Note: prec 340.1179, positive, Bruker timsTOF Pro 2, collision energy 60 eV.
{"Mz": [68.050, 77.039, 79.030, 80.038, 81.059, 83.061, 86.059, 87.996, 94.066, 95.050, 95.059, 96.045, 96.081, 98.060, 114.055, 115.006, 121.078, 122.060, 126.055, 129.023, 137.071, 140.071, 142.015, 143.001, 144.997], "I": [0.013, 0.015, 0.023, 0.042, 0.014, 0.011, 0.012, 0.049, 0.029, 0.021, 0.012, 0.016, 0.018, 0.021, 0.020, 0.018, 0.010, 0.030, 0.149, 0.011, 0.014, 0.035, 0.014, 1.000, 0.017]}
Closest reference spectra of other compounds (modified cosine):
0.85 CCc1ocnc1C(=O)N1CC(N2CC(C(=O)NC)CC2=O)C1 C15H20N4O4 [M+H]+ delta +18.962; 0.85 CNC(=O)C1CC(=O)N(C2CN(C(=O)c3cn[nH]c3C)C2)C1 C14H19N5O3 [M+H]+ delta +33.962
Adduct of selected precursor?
[M+H]+
What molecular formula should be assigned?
C14H18ClN5O3
Main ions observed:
143.001 C5H4ClN2O+; 140.071 C7H10NO2+; 126.055 C6H8NO2+; 122.060 C7H8NO+; 80.038 C4H4N2+
Connectivity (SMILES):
O=C(NC)C1CC(=O)N(C2CN(C(=O)c3c(Cl)cnn3C)C2)C1
